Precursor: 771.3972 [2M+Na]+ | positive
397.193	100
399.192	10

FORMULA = C21H30N2O2S
INSTRUMENT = Bruker timsTOF Pro 2
COLLISION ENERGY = 40 eV
CCS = 281.7
